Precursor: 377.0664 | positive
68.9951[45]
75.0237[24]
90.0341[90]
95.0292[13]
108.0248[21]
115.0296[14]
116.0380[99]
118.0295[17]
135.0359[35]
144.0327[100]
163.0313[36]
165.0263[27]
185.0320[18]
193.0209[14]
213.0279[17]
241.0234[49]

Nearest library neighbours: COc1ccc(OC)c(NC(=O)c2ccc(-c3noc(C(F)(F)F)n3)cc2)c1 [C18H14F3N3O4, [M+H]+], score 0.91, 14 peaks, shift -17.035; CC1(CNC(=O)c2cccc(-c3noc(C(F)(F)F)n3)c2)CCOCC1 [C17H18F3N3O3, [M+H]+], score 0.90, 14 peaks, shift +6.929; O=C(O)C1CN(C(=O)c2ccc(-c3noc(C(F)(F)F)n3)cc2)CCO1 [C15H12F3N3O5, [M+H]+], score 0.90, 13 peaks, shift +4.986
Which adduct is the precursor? [M+H]+
Possible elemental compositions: C17H8F4N4O2 (+2.1 ppm), C16H13ClN4O5 (+4.5 ppm), C18H12N6S2 (+7.0 ppm), C14H17O10P (+8.5 ppm); 181 CHNOPSFCl formulas within 10 ppm
Give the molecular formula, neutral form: C17H8F4N4O2
Peak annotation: 241.0234 C10H4F3N2O2+; 90.0341 C6H4N+; 68.9951 CF3+
Structure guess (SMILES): N#Cc1c(F)cccc1NC(=O)c1ccc(-c2noc(C(F)(F)F)n2)cc1
What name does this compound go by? N-(2-cyano-3-fluorophenyl)-4-[5-(trifluoromethyl)-1,2,4-oxadiazol-3-yl]benzamide
Instrument: Bruker timsTOF Pro 2
CE: 60 eV
CCS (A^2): 183.4
